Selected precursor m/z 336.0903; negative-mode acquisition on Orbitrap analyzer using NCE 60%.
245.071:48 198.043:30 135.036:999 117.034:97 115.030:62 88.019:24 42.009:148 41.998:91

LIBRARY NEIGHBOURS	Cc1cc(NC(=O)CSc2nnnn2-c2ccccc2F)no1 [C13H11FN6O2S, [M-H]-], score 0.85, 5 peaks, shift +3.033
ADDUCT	[M-H]-
FORMULA	C17H12FN5O2
GROUPS	amide; benzene ring; furan; aryl fluoride
SMILES	O=C(NCc1nnnn1-c1ccc(F)cc1)c1cc2ccccc2o1
